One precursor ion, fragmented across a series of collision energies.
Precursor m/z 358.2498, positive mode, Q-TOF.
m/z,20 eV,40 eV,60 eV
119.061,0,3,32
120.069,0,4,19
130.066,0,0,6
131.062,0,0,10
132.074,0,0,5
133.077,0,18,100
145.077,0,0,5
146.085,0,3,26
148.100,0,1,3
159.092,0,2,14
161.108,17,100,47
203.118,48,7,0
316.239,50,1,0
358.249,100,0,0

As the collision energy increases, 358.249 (C21H32N3O2+) gives way to 133.077 (C8H9N2+) as the dominant ion.
ADDUCT	[M+H]+
FORMULA	C21H31N3O2
NAME	2-(5-acetyl-2,3,4,5-tetrahydro-1H-1,5-benzodiazepin-1-yl)-N-(cyclohexylmethyl)-N-methylacetamide
SMILES	CC(=O)N1CCCN(CC(=O)N(C)CC2CCCCC2)c2ccccc21
